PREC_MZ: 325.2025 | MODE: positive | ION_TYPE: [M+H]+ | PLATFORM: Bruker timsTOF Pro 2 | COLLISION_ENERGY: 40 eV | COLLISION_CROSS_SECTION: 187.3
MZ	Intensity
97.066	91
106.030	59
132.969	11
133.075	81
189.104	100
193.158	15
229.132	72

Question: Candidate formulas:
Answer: C19H24N4O (+0.7 ppm), C15H29FO6 (+1.3 ppm), C11H28N6O3S (+2.7 ppm), C18H29ClN2O (-5.0 ppm), C15H32O5S (-5.6 ppm); 24 CHNOPSFCl formulas within 10 ppm
Question: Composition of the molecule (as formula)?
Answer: C19H24N4O
Question: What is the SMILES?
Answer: CCN1C(=O)CC(CNC(C)c2ccccn2)C1c1cccnc1
